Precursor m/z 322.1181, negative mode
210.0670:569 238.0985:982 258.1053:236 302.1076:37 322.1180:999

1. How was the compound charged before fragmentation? [M-H]-
2. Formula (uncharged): C16H16F3N3O
3. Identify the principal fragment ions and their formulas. 258.1053 C14H13FN3O-, 238.0985 C14H12N3O-, 210.0670 C12H8N3O-
4. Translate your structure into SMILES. O=C(CC(F)(F)F)Nc1cccc(-c2cn3c(n2)CCCC3)c1
5. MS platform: Bruker timsTOF Pro 2
6. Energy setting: stepped 20/40/60 eV
7. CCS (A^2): 183.9
